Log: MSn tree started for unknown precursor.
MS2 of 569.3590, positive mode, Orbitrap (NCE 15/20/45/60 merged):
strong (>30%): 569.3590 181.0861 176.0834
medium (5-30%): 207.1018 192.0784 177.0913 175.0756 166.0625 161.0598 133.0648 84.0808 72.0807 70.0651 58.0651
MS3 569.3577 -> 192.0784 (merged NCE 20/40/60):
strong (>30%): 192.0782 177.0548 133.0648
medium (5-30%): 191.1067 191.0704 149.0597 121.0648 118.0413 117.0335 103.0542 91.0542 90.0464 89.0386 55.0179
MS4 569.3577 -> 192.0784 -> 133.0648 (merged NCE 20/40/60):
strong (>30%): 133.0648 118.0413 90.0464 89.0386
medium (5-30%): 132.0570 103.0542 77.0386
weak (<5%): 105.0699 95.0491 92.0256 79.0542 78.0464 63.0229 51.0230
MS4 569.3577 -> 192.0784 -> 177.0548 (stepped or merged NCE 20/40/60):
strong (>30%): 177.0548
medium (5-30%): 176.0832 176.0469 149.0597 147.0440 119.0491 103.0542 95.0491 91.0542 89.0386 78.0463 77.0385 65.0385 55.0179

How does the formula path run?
C33H49N2O6+ -(C22H37N2O3)-> C11H12O3+ -(C2H3O2)-> C9H9O+
C33H49N2O6+ -(C22H37N2O3)-> C11H12O3+ -(CH3)-> C10H9O3+
{"adduct": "[M+H]+", "formula": "C33H48N2O6", "smiles": "O(C)c1c(OC)cc(C=CCCCN2CCCN(CCCC=Cc3cc(OC)c(OC)c(OC)c3)CC2)cc1OC"}
